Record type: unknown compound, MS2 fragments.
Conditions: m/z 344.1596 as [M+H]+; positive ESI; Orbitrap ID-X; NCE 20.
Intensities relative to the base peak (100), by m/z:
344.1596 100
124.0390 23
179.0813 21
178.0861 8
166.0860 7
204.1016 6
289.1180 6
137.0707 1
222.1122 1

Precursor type [M+H]+; M(neutral) = 344.1596 - 1.0073 = 343.1523 Da.
Accurate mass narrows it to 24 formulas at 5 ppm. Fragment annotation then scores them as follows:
C13H22ClN7O2 -0.1 ppm, 92%
C12H22N7O3P +0.4 ppm, 92%
C11H18FN9O3 +1.9 ppm, 92%
C18H21N3O4 -2.6 ppm, 100%
Assigned: C18H21N3O4; ppm error -2.6; rings + double bonds 10.
Explaining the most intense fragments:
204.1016 C12H14NO2+, loss of C6H8N2O2
179.0813 C9H11N2O2+, loss of C9H11NO2
178.0861 C10H12NO2+, loss of C8H10N2O2
166.0860 C9H12NO2+, loss of C9H10N2O2
124.0390 C6H6NO2+, loss of C12H16N2O2
Fragment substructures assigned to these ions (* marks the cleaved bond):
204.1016 *CC(C*)Oc1cc(C)n(C2CC2)c(=O)c1
179.0813 *C1CN(C(=O)c2c(C)noc2C)C1
178.0861 *C(*)Oc1cc(C)n(C2CC2)c(=O)c1
166.0860 *Oc1cc(C)n(C2CC2)c(=O)c1
Candidate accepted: C1C(Oc2cc(C)n(C3CC3)c(=O)c2)CN1C(=O)c1c(C)noc1C, C18H21N3O4.
